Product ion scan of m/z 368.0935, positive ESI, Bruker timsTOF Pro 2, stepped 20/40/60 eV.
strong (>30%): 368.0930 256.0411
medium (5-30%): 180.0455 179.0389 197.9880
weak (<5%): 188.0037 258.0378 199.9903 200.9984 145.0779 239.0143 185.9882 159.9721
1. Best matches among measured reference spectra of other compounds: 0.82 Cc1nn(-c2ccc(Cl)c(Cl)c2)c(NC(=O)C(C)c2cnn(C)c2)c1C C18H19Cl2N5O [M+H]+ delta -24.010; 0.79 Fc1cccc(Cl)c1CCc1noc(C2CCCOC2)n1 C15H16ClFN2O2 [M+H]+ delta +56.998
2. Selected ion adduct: [M+H]+
3. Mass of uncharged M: 367.0854
4. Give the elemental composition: C17H19Cl2N3O2
5. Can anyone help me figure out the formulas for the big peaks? 256.0411 C11H12Cl2N3+
6. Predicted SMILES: Cc1nn(-c2ccc(Cl)c(Cl)c2)c(NC(=O)C2CCOCC2)c1C
